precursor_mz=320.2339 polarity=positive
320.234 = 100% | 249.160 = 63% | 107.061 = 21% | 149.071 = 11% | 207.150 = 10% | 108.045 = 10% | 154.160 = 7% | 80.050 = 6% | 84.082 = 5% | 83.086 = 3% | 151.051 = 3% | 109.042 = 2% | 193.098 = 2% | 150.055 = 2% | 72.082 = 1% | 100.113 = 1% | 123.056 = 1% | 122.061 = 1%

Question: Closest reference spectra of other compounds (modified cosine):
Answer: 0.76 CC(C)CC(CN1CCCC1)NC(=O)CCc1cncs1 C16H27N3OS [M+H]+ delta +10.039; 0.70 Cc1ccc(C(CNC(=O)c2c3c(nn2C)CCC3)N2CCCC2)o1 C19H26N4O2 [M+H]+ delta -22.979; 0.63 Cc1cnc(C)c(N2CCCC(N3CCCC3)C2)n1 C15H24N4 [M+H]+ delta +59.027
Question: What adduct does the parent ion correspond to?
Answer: [M+H]+
Question: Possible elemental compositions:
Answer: C18H29N3O2 (+2.0 ppm), C16H34NO3P (-3.2 ppm), C13H30ClN7 (+4.7 ppm), C15H33N3O2S (-8.5 ppm), C13H27F2N7 (-9.3 ppm); 10 CHNOPSFCl formulas within 10 ppm
Question: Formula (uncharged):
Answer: C18H29N3O2
Question: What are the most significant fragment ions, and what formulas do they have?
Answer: 249.160 C14H21N2O2+; 207.150 C12H19N2O+; 154.160 C10H20N+; 149.071 C8H9N2O+; 108.045 C6H6NO+; 107.061 C6H7N2+; 84.082 C5H10N+; 80.050 C5H6N+
Question: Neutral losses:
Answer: C4H9N (pyrrolidine) to 249.160
Question: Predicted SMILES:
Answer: Cc1onc(C2CC2)c1C(=O)NC(CC(C)C)CN1CCCC1
Question: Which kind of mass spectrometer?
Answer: Bruker timsTOF Pro 2
Question: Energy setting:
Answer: stepped 20/40/60 eV
Question: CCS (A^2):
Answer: 182.1
